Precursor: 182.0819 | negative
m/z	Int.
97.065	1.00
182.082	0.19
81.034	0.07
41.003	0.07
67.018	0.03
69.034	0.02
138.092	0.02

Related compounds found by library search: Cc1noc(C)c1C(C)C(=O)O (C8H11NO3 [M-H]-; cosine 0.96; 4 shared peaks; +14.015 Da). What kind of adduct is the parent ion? [M-H]-. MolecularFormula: C9H13NO3. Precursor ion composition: C9H12NO3-. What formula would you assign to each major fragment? 81.034 C5H5O-, 41.003 C2HO-. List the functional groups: carboxylic acid. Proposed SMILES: CCC(C(=O)O)c1c(C)noc1C. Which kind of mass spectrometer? Orbitrap ID-X. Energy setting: stepped or merged NCE 15/20/60.
